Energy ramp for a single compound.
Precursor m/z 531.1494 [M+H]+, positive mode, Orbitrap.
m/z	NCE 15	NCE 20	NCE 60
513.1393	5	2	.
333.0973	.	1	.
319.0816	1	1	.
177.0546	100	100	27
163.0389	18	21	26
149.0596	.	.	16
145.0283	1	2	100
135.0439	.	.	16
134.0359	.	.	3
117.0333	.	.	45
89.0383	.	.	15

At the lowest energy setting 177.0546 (C10H9O3+) is the base peak; at the highest, 145.0283 (C9H5O2+) is.
Q: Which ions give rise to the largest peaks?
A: 177.0546 C10H9O3+, 163.0389 C9H7O3+, 149.0596 C9H9O2+, 145.0283 C9H5O2+, 135.0439 C8H7O2+, 117.0333 C8H5O+, 89.0383 C7H5+
Q: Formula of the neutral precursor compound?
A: C26H26O12
Q: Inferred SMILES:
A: COc1ccc(C=CC(=O)OC2C(O)CC(O)(C(=O)O)CC2OC(=O)C=Cc2ccc(O)c(O)c2)cc1O
